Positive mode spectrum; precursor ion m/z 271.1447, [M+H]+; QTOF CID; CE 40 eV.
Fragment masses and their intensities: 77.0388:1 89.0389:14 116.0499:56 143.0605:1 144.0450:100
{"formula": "C16H18N2O2", "groups": "amide, nitrile, benzene ring", "smiles": "Cc1ccc(C(=O)N2CC(C3CCOC3)C2)cc1C#N", "name": "2-methyl-5-[3-(oxolan-3-yl)azetidine-1-carbonyl]benzonitrile"}
